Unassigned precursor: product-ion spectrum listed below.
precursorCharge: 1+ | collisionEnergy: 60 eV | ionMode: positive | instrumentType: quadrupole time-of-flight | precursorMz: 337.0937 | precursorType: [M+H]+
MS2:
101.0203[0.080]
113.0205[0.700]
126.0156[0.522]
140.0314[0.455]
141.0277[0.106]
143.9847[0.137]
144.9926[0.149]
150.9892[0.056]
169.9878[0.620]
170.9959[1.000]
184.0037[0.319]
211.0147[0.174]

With [M+H]+ as the ion type, we get M = 337.0937 - 1.0073 = 336.0864.
formula_candidates=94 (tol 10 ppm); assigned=C15H14F2N4OS; error=+2.3 ppm; rdbe=10
Major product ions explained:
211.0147 C9H5F2N2S+, loss of C6H10N2O
126.0156 C6H2F2N+, loss of C9H13N3OS
113.0205 C6H3F2+, loss of C9H12N4OS
Final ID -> C(NC(=O)c1csc(Nc2cc(F)cc(F)c2)n1)C(C)(C)C#N | C15H14F2N4OS
